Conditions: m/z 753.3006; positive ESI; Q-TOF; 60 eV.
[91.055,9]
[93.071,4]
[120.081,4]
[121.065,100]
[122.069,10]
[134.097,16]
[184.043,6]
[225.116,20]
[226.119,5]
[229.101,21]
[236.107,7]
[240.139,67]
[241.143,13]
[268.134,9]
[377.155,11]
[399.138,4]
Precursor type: [2M+H]+. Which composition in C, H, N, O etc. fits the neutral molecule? C19H24N2O4S. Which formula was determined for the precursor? C38H49N4O8S2+. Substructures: amide; methoxy; sulfonamide; benzene ring. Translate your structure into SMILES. COc1ccccc1CC(=O)Nc1cc(S(=O)(=O)N(C)C)cc(C)c1C.
